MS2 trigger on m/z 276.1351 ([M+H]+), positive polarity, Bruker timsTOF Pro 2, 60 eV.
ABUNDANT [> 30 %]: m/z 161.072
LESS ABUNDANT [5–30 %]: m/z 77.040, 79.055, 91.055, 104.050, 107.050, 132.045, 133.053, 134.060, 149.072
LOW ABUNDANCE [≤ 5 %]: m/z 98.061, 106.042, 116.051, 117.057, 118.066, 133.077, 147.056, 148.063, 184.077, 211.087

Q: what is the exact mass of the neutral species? 275.1270
Composition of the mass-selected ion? C14H18N3O3+
Write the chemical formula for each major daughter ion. 161.072 C9H9N2O+; 149.072 C8H9N2O+; 134.060 C8H8NO+; 133.053 C8H7NO+; 132.045 C8H6NO+; 104.050 C7H6N+; 79.055 C6H7+; 77.040 C6H5+
Looking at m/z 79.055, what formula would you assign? C6H7+
Which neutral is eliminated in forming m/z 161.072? C5H9NO2
Can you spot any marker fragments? 77.040 = phenyl
Best-fit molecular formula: C14H17N3O3
What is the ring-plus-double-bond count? 8
Functional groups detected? amide, alcohol, aniline nitrogen, benzene ring, piperidine
Inferred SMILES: Cc1ccc2oc(N3CCC(O)(C(N)=O)CC3)nc2c1
